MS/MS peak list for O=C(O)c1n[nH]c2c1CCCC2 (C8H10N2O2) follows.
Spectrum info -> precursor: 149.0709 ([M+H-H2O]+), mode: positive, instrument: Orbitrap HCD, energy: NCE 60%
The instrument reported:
41.0387 (30), 51.0231 (20), 53.0387 (54), 54.0340 (19), 65.0387 (41), 66.0339 (34), 67.0543 (100), 77.0387 (17), 80.0497 (21), 94.0654 (14), 95.0494 (45), 105.0450 (15)
